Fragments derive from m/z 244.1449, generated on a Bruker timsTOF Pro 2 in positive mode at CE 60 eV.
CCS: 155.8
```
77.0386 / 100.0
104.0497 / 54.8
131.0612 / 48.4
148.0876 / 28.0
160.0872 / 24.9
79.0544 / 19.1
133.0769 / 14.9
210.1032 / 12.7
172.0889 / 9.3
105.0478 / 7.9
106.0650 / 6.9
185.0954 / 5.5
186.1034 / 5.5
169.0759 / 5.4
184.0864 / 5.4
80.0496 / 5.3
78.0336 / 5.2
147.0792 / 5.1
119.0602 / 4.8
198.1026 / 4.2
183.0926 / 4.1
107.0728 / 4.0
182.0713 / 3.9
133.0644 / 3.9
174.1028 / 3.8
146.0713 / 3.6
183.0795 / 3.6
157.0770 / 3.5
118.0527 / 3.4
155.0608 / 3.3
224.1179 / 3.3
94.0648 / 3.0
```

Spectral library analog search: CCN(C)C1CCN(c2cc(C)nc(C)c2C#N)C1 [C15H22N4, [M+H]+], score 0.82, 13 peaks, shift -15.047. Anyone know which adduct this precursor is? [M+H]+. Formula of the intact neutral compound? C14H17N3O. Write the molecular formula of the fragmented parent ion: C14H18N3O+. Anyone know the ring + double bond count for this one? 8. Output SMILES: Cc1cc(C)c(C#N)c(NC2CC3CCC2O3)n1.
